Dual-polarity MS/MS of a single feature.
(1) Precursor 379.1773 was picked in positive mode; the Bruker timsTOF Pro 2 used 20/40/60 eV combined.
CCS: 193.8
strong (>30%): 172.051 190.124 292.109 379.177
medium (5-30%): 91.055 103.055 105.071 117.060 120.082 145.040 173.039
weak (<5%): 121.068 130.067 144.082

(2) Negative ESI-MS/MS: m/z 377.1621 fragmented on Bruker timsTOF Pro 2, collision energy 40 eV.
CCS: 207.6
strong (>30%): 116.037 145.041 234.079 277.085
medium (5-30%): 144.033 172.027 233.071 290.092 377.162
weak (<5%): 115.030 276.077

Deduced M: 378.1700 from 379.1773 as [M+H]+, 378.1694 from 377.1621 as [M-H]-.
formula	C21H22N4O3
fragments	from the [M-H]- precursor, 290.092 C17H12N3O2-; 172.027 C9H4N2O2-; 145.041 C8H5N2O-; 144.033 C8H4N2O-
smiles	O=C(NC(CN1CCOCC1)c1ccccc1)c1n[nH]c2ccccc2c1=O
